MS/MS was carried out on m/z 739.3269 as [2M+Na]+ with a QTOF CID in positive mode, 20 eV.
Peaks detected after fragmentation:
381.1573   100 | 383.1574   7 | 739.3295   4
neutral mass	358.1675
formula	C15H26N4O4S
